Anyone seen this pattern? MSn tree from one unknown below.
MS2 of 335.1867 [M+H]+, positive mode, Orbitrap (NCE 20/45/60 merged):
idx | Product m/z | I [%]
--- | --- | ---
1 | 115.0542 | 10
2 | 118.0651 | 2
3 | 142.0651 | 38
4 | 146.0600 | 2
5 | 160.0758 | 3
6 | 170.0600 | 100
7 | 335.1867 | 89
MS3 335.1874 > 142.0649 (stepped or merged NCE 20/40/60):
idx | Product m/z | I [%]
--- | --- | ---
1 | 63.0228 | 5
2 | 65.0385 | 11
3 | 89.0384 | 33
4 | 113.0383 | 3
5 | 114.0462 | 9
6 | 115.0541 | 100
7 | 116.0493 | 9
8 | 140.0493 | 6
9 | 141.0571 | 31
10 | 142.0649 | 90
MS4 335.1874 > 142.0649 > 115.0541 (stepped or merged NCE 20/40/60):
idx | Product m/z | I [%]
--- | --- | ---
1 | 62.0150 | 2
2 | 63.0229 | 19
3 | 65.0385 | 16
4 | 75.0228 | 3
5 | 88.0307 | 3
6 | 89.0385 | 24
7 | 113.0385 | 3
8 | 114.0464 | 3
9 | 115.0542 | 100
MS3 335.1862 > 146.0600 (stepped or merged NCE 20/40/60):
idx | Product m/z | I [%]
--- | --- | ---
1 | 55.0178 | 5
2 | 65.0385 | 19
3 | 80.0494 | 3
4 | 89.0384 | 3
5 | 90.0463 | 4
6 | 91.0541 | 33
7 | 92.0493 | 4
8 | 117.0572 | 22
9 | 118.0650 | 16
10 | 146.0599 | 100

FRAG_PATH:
C20H23N4O+ -(C10H15N3O)-> C10H8N+ -(CHN)-> C9H7+
C20H23N4O+ -(C11H15N3)-> C9H8NO+
- Top-ranked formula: C20H22N4O
- Proposed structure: Cn1cncc1C1CCN(C(=O)c2ccc(-n3cccc3)cc2)CC1
